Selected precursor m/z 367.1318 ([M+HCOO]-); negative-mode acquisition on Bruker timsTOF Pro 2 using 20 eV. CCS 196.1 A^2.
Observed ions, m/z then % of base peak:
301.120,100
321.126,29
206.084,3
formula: C16H19FN2O4
fragments: 321.126 C16H18FN2O4-, 301.120 C16H17N2O4-
rdbe: 8
smiles: NC(=O)C1CC(F)CN1C(=O)CCc1ccc2c(c1)OCCO2
